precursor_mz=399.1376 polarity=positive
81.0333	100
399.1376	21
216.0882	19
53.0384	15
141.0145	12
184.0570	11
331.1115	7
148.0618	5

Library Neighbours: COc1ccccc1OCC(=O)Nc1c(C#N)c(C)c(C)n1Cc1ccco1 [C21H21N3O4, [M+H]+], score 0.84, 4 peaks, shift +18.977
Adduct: [M+H]+
Formula: C19H16F2N6O2
Fragments: 216.0882 C10H10N5O+; 81.0333 C5H5O+; 53.0384 C4H5+
Smiles: O=C(NCCn1ncc2c(NCc3ccco3)ncnc21)c1ccc(F)cc1F
Name: 2,4-difluoro-N-(2-(4-((furan-2-ylmethyl)amino)-1H-pyrazolo(3,4-d)pyrimidin-1-yl)ethyl)benzamide
Instrument: Orbitrap ID-X
Collision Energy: stepped or merged NCE 20/30/60
